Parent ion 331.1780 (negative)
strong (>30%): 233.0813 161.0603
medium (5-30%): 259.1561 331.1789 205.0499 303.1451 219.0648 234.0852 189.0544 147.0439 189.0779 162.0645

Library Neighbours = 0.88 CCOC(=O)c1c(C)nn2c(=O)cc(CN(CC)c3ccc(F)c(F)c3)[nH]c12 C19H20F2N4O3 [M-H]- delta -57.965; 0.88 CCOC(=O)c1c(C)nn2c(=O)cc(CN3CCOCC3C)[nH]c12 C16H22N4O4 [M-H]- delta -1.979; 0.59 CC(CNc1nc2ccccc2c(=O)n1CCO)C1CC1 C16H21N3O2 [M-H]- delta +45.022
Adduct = [M-H]-
Candidate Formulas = C17H24N4O3 (+1.3 ppm), C17H32O2S2 (+2.7 ppm), C13H28F3N2O2P (+3.7 ppm), C17H27ClF2N2 (+6.6 ppm); 26 CHNOPSFCl formulas within 10 ppm
Formula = C17H24N4O3
Fragments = 303.1451 C15H19N4O3-, 259.1561 C14H19N4O-, 219.0648 C10H9N3O3-, 189.0779 C9H9N4O-
Rdbe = 8
Smiles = CCOC(=O)c1c(C)nn2c(=O)cc(CN(C)C(C)C3CC3)[nH]c12
Instrument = Bruker timsTOF Pro 2
Collision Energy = 40 eV
Ccs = 181.9
